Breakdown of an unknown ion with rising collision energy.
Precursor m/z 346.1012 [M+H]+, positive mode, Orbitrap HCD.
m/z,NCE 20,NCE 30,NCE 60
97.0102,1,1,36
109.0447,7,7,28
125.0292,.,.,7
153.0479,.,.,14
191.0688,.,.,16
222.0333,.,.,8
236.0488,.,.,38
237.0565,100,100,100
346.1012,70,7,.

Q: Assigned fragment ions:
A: 237.0565 C10H11N3O2S+, 236.0488 C10H10N3O2S+, 191.0688 C9H9N3O2+, 109.0447 C7H6F+
Q: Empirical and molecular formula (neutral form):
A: C17H16FN3O2S
Q: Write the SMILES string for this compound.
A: Cc1cnc2c(c1SCc1ccccc1F)c(=O)n(C)c(=O)n2C
